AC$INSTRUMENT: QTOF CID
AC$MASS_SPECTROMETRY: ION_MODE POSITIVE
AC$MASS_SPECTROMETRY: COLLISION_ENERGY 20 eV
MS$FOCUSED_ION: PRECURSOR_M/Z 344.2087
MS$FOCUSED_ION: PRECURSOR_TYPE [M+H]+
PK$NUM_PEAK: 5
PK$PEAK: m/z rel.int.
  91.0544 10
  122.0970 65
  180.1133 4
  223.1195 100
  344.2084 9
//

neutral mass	343.2008
formula	C18H25N5O2
smiles	CN(Cc1ccccc1)C(=O)NCCCn1nc2n(c1=O)CCCC2
